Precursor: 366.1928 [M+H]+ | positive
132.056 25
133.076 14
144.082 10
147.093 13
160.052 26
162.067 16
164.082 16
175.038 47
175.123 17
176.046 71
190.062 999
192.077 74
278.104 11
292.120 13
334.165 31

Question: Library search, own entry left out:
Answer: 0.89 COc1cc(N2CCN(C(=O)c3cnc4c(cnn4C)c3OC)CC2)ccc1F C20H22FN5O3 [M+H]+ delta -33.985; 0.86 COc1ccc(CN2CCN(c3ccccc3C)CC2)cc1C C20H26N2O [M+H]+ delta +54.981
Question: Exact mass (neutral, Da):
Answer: 365.1852
Question: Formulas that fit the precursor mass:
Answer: C12H25ClFN9O (+0.2 ppm), C20H23N5O2 (+1.0 ppm), C12H27F4N5OS (-4.7 ppm), C12H24FN7O5 (+8.8 ppm), C10H26F3N7O2S (+9.4 ppm); 41 CHNOPSFCl formulas within 10 ppm
Question: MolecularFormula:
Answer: C20H23N5O2
Question: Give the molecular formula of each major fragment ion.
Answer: 334.165 C19H20N5O+, 192.077 C9H10N3O2+, 190.062 C9H8N3O2+, 176.046 C8H6N3O2+, 175.038 C8H5N3O2+
Question: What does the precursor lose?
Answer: CH4O (methanol) to 334.165
Question: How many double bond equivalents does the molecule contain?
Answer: 12
Question: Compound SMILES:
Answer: COc1c(C(=O)N2CC(C)CN(C)c3ccccc32)cnc2c1cnn2C
Question: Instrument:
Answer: Bruker timsTOF Pro 2
Question: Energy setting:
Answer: 40 eV
Question: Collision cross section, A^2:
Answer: 184.6
